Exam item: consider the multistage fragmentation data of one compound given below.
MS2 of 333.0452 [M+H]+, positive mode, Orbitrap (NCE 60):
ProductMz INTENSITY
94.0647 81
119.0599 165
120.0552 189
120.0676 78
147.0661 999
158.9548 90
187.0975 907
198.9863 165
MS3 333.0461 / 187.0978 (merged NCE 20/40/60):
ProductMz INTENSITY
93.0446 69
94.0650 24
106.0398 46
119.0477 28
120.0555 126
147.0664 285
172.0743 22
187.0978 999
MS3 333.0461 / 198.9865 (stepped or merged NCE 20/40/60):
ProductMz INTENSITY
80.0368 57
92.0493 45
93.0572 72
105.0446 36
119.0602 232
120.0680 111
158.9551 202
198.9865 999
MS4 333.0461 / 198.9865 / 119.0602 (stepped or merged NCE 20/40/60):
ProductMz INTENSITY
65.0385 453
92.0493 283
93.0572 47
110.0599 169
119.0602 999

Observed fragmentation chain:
C13H14BrN6+, minus C3H3BrN2 gives C10H11N4+
C13H14BrN6+, minus C6H6N4 gives C7H8BrN2+, minus BrH gives C7H7N2+
Provide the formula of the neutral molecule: C13H13BrN6. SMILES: Brc1cnn(CC2CN(c3nccn4nccc34)C2)c1.
